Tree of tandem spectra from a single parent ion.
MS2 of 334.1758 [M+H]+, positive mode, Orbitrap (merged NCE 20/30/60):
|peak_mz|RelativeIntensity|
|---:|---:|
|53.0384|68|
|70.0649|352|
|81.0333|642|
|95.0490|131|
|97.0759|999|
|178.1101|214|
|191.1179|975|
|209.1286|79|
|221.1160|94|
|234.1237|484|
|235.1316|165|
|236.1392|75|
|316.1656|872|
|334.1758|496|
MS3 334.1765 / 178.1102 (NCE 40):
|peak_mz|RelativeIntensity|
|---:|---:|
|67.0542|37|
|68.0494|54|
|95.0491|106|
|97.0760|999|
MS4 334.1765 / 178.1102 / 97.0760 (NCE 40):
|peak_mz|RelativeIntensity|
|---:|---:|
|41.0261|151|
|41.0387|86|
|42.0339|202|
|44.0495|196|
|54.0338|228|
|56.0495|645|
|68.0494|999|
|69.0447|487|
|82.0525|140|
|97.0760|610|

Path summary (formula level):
C17H24N3O4+, minus C7H10NO3 gives C10H14N2O+, minus C5H5O gives C5H9N2+
Formula	C17H23N3O4
Smiles	O=C(CN1CCN(CC(O)c2ccco2)CC1)NCc1ccco1
